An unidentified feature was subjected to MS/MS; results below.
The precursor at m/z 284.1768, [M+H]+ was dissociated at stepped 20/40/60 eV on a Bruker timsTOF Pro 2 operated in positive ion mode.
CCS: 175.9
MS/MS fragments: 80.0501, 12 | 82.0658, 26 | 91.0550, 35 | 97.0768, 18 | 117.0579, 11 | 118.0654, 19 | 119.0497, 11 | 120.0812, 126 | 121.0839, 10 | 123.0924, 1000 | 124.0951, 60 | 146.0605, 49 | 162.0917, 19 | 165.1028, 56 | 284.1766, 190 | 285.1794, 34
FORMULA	C17H21N3O
SMILES	Cc1n[nH]c(C)c1C(C)CC(=O)N1Cc2ccccc2C1
NAME	1-(2,3-dihydro-1H-isoindol-2-yl)-3-(3,5-dimethyl-1H-pyrazol-4-yl)butan-1-one
